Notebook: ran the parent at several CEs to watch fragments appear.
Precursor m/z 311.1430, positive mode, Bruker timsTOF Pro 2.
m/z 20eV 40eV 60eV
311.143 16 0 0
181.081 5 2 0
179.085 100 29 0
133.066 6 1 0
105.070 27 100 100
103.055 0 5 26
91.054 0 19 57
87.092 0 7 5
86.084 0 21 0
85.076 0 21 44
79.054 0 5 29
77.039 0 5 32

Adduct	[M+H]+
Fragments	105.070 C8H9+; 103.055 C8H7+; 91.054 C7H7+; 86.084 C4H10N2+; 85.076 C4H9N2+; 79.054 C6H7+; 77.039 C6H5+
Formula	C15H22N2O3S
Smiles	O=S(=O)(CC)N1CCN(C(=O)CCc2ccccc2)CC1
Name	1-[4-(ethanesulfonyl)piperazin-1-yl]-3-phenylpropan-1-one
